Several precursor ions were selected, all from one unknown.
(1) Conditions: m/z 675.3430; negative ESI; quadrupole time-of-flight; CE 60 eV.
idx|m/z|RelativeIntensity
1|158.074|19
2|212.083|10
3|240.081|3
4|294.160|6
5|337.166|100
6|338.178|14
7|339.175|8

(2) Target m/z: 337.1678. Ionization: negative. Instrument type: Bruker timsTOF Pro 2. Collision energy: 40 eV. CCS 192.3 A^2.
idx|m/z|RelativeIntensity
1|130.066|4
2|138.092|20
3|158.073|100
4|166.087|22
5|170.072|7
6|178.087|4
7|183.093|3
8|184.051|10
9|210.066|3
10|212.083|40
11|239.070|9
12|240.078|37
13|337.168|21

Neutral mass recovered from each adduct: 338.1751 from 675.3430 as [2M-H]-, 338.1751 from 337.1678 as [M-H]-.
- What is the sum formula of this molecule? C19H22N4O2
- Formula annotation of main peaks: from the [M-H]- precursor, 240.078 C13H10N3O2-, 212.083 C12H10N3O-, 166.087 C9H12NO2-, 158.073 C9H8N3-, 138.092 C8H12NO-
- What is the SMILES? O=C(Nc1cccc(-c2ccn[nH]2)c1)C1CC(=O)N(C2CCCC2)C1
- Compound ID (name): 1-cyclopentyl-5-oxo-N-[3-(1H-pyrazol-5-yl)phenyl]pyrrolidine-3-carboxamide
